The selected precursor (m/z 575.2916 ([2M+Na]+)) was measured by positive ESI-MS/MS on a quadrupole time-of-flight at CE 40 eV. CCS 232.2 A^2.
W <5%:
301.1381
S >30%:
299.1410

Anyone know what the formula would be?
C12H24N2O3S
rdbe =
2
